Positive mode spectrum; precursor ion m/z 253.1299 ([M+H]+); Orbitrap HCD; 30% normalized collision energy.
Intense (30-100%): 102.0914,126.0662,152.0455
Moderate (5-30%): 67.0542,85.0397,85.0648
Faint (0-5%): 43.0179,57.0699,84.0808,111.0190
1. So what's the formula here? C11H16N4O3
2. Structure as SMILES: COc1cc(NC(=O)NCC2CCCO2)ncn1
